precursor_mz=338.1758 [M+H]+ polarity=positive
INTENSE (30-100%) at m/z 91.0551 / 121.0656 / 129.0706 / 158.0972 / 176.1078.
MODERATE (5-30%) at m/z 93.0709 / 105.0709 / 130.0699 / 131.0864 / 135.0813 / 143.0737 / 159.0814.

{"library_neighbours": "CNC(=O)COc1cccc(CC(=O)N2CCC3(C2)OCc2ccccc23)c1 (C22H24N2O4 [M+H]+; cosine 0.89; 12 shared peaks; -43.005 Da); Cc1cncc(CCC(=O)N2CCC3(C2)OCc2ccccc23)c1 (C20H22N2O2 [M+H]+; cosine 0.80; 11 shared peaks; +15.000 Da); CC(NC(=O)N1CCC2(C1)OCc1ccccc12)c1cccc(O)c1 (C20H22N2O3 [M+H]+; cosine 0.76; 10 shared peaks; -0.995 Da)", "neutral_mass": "337.1678", "formula": "C21H23NO3", "fragments": "176.1078 C11H14NO+; 158.0972 C11H12N+; 129.0706 C10H9+; 121.0656 C8H9O+; 91.0551 C7H7+", "diagnostic_ions": "91.0551 = benzyl/tropylium", "rdbe": "11", "smiles": "c1ccc(CCC(=O)N2CCC3(C2)OCc2ccccc23)c(OC)c1", "instrument": "Bruker timsTOF Pro 2", "collision_energy": "40 eV", "ccs": "184.3"}
